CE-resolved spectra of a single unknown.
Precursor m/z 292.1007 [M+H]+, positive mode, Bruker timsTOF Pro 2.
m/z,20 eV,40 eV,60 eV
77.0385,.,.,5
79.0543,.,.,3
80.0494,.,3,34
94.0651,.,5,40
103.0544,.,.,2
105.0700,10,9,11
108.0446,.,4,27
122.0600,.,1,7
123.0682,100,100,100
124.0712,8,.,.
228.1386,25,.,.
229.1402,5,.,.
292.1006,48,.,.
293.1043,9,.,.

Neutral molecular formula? C15H17NO3S
Predicted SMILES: Cc1cccc(CS(=O)(=O)Cc2ccn(C)c(=O)c2)c1
What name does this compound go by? 1-methyl-4-{[(3-methylphenyl)methanesulfonyl]methyl}-1,2-dihydropyridin-2-one
